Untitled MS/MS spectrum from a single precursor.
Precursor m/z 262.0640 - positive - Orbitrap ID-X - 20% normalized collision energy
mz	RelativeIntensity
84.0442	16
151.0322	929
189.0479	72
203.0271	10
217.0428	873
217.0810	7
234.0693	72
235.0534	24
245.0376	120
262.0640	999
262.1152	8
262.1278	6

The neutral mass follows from [M+H]+ as 262.0640 - 1.0073 = 261.0567 Da.
17 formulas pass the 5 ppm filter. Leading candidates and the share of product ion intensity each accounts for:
C11H13ClFNO3 -0.3 ppm, 100%
C12H11N3O2S -1.8 ppm, 100%
C6H10F3N3O5 -2.0 ppm, 56%
C7H14F2NO5P -4.0 ppm, 52%
Fragment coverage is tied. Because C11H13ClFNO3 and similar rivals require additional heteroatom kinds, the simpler C12H11N3O2S is chosen (-1.8 ppm; RDBE 9).
Assigned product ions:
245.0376 C12H9N2O2S+, loss of ammonia (H3N)
234.0693 C11H12N3OS+, loss of carbon monoxide (CO)
217.0428 C11H9N2OS+, loss of formamide (or NH3 + CO) (CH3NO)
189.0479 C10H9N2S+, loss of C2H3NO2
151.0322 C7H7N2S+, loss of C5H5NO2
Structure: O=C1CCC(Nc2nc3ccccc3s2)C(=O)N1 (C12H11N3O2S).
